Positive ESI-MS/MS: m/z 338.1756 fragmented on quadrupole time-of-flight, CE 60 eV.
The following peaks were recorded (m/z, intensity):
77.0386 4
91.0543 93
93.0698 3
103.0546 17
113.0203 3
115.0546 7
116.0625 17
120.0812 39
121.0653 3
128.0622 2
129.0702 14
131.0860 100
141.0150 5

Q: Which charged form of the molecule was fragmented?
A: [M+H]+
Q: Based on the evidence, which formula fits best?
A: C21H23NO3
Q: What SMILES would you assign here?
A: COC(=O)C(Cc1ccccc1)NC(=O)C1CCCc2ccccc21
Q: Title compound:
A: methyl (2S)-3-phenyl-2-[(1,2,3,4-tetrahydronaphthalen-1-yl)formamido]propanoate
